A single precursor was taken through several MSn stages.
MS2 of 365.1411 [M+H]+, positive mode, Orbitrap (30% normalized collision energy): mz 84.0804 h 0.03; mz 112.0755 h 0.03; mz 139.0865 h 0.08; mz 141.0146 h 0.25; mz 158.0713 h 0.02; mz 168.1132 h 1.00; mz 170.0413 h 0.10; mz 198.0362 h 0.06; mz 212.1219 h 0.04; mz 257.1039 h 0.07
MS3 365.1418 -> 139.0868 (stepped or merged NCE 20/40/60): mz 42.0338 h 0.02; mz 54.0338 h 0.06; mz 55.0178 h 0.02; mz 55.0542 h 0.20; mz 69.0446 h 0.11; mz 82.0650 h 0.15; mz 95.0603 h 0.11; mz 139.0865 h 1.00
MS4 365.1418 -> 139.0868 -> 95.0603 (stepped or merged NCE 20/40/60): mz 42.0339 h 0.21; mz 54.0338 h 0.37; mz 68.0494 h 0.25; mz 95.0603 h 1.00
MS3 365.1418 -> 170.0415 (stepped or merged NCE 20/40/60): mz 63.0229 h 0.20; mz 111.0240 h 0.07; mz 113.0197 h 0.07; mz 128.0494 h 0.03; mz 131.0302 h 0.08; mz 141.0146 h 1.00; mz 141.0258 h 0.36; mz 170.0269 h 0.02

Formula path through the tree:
C17H19F2N4O3+ -(C10H8F2N2O2)-> C7H11N2O+ -(C2H4O)-> C5H7N2+
C17H19F2N4O3+ -(C9H13N3O2)-> C8H6F2NO+
Anyone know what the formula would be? C17H18F2N4O3
Inferred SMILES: Cc1noc(C2CCCN(C(=O)CNC(=O)c3ccc(F)c(F)c3)C2)n1
